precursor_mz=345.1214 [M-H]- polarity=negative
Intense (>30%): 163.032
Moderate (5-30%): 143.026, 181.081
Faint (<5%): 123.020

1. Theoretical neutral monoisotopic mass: 346.1275
2. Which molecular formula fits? C14H20F2N4O2S
3. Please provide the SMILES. O=C(CNC(=O)Nc1ncc(C2CCCCC2)s1)NCC(F)F
4. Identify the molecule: 2-{[(5-cyclohexyl-1,3-thiazol-2-yl)carbamoyl]amino}-N-(2,2-difluoroethyl)acetamide
5. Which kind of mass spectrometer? Bruker timsTOF Pro 2
6. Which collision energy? 20 eV
7. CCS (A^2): 185.0
